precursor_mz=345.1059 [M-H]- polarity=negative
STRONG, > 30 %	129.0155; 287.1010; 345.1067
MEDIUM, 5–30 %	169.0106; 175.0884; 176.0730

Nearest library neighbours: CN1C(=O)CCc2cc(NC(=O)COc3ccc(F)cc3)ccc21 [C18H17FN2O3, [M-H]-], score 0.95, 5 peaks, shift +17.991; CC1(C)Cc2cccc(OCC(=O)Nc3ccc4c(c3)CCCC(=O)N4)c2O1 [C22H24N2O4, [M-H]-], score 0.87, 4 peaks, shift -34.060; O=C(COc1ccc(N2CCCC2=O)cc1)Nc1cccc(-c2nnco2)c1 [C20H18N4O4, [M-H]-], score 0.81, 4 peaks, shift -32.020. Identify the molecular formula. C18H16F2N2O3. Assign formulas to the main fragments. 287.1010 C16H13F2N2O-; 169.0106 C8H3F2O2-; 129.0155 C6H3F2O-. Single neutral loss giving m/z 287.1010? C2H2O2. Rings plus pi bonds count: 11. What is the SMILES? CN1C(=O)CCc2cc(NC(=O)COc3ccc(F)c(F)c3)ccc21. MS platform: Bruker timsTOF Pro 2. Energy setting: 20 eV. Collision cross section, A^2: 185.8.
